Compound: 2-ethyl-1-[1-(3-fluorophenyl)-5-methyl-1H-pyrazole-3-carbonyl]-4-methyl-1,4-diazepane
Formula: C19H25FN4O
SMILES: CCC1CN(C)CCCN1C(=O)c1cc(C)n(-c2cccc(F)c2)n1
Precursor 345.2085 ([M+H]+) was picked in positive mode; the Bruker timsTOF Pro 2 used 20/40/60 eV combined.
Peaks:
m/z (Th)|RelativeIntensity %
133.0654|3
134.0405|4
148.0561|4
160.0439|17
202.0784|7
203.0624|100
260.1197|9
274.1360|14
345.2095|55
